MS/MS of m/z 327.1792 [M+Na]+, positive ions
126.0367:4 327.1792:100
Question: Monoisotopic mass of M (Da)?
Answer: 304.1899
Question: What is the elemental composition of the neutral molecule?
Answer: C16H24N4O2
Question: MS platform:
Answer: Orbitrap ID-X
Question: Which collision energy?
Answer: 20% (normalized)
